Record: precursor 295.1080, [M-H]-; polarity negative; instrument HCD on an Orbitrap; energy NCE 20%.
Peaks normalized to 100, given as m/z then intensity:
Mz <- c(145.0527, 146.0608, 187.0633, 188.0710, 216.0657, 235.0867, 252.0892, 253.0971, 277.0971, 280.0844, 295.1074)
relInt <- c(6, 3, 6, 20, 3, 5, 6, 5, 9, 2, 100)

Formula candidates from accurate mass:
C12H17ClN6O (+0.1 ppm), C9H20N4O5S (-0.6 ppm), C17H16N2O3 (-2.8 ppm); 17 CHNOPSFCl formulas within 5 ppm
Top-ranked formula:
C17H16N2O3
Precursor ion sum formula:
C17H15N2O3-
Annotate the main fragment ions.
277.0971 C17H13N2O2-, 253.0971 C15H13N2O2-, 252.0892 C15H12N2O2-, 235.0867 C15H11N2O-, 216.0657 C12H10NO3-, 188.0710 C11H10NO2-, 187.0633 C11H9NO2-, 145.0527 C9H7NO-
Degree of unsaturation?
11
Into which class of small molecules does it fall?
Phenols / 1-hydroxy-4-unsubstituted benzenoids
Functional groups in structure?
phenol; alcohol; benzene ring; pyridine
Name:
OXFBD04
Structure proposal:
Cc1noc(C)c1-c1cc(O)cc(C(O)c2cccnc2)c1
